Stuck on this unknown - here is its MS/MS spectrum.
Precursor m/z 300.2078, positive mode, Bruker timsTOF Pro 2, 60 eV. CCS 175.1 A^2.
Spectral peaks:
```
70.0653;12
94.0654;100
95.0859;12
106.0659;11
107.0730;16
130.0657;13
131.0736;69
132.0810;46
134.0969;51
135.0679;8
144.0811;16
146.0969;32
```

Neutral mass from [M+H]+: 300.2078 - 1.0073 = 299.2005 Da.
11 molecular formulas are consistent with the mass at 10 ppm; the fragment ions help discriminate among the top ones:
C15H26FN3O2 -1.3 ppm, 55%
C18H25N3O +2.5 ppm, 100%
C16H30NO2P -3.0 ppm, 55%
C11H22FN9 +7.7 ppm, 93%
Most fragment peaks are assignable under C18H25N3O, so it is kept (+2.5 ppm, RDBE 8).
Identify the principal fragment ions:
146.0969 C10H12N+, loss of C8H14N2O
144.0811 C10H10N+, loss of C8H16N2O
134.0969 C9H12N+, loss of C9H14N2O
132.0810 C9H10N+, loss of C9H16N2O
131.0736 C9H9N+, loss of C9H17N2O
107.0730 C7H9N+, loss of C11H17N2O
94.0654 C6H8N+, loss of C12H18N2O
Explained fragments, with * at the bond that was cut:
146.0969 *CCCC(*)c1cccc(C)n1
144.0811 *CCCC(*)c1cccc(C)n1
134.0969 *CCC(*)c1cccc(C)n1
132.0810 *CCC(*)c1cccc(C)n1
It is N-{bicyclo[2.2.1]heptan-2-yl}-2-(6-methylpyridin-2-yl)pyrrolidine-1-carboxamide, C18H25N3O; SMILES string Cc1cccc(C2CCCN2C(=O)NC2CC3CCC2C3)n1.
